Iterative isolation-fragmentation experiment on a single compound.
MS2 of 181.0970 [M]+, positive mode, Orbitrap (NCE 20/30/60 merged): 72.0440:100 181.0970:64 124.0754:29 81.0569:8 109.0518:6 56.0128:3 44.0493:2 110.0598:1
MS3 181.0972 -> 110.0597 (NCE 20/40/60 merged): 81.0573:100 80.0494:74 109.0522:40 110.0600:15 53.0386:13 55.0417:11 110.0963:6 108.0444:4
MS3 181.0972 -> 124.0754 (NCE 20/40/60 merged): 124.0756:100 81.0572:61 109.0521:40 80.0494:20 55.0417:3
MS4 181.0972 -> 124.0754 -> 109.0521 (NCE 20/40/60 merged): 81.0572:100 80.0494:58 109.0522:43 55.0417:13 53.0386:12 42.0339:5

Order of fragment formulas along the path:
C9H13N2O2+ -(C3H5NO)-> C6H8NO+
C9H13N2O2+ -(C2H3NO)-> C7H10NO+ -(CH3)-> C6H7NO+
- Which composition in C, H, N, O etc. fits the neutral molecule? C9H13N2O2+
- What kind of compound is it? Methylpyridines
- Assigned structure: O(C(=O)N(C)C)c1ccc[n+](C)c1
- Identified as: pyridostigmine
